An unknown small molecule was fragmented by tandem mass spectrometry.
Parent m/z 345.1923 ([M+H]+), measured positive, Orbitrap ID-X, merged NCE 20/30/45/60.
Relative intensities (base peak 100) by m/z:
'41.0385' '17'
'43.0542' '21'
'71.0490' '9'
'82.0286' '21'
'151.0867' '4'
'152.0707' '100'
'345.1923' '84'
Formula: C18H24N4O3
Smiles: COc1ccnc(N2CCN(C(=O)c3c(C)noc3C(C)C)CC2)c1
